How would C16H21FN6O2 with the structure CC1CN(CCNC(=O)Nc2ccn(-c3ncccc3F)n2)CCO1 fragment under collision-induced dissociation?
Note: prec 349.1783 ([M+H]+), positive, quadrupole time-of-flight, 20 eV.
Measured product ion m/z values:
mz[128.1078]=6 = C7H14NO+|mz[145.1342]=32 = C7H17N2O+|mz[171.1136]=2 = C8H15N2O2+|
mz[179.0738]=6 = C8H8FN4+|mz[205.0528]=78 = C9H6FN4O+|mz[248.0955]=25 = C11H11FN5O+|
mz[349.1791]=100 = C16H22FN6O2+
Collision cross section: 182.4
